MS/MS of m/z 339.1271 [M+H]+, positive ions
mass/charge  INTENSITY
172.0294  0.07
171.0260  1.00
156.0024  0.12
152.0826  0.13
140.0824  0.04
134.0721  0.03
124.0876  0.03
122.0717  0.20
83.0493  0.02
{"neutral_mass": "338.1190", "formula": "C15H16F2N4O3", "smiles": "c1cc(F)c(C(=O)NCC2CCOC2c2ncn[nH]2)c(OC)c1F", "instrument": "Bruker timsTOF Pro 2", "collision_energy": "40 eV", "ccs": "173.6"}
